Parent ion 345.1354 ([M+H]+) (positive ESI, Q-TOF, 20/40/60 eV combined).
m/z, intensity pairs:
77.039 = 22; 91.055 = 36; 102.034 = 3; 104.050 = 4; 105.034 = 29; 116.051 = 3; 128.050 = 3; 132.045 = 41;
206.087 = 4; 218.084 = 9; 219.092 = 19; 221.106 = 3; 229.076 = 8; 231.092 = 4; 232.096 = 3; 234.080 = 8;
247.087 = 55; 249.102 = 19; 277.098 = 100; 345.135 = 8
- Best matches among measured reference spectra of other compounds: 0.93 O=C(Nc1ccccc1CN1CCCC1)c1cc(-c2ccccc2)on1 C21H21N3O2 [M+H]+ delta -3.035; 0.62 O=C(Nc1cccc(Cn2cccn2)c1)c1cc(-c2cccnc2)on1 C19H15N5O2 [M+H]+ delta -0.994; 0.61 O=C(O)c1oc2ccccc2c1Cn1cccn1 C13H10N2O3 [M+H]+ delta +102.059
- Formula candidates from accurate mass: C15H19F3N4S (-0.4 ppm), C14H22Cl2N6 (-0.5 ppm), C20H16N4O2 (+2.3 ppm), C12H17F5N4O2 (+2.8 ppm), C16H22ClFN2O3 (-6.3 ppm); 72 CHNOPSFCl formulas within 10 ppm
- Elemental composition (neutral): C20H16N4O2
- What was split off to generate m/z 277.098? C3H4N2
- Library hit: 5-phenyl-N-{2-[(1H-pyrazol-1-yl)methyl]phenyl}-1,2-oxazole-3-carboxamide
- SMILES: O=C(Nc1ccccc1Cn1cccn1)c1cc(-c2ccccc2)on1
